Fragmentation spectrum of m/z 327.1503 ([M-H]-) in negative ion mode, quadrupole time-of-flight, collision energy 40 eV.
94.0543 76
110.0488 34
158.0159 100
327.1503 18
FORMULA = C14H24N4O3S
FRAGMENTS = 158.0159 C5H6N2O2S-, 94.0543 C5H6N2-
GROUPS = amide; sulfonamide; piperidine; pyrazole
SMILES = CCN(C)C(=O)C1CCCN(S(=O)(=O)c2c(C)n[nH]c2C)C1
